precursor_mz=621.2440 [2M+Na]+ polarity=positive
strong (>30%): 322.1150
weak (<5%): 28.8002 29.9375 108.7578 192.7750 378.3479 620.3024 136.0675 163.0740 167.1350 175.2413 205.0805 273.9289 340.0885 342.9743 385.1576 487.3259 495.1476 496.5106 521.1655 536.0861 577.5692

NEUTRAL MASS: 299.1270
FORMULA: C16H17N3O3
SMILES: Cc1ccc(NC(=O)c2cnn3c2CCCC3)cc1C(=O)O
INSTRUMENT: Bruker timsTOF Pro 2
COLLISION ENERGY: stepped 20/40/60 eV
CCS: 296.3
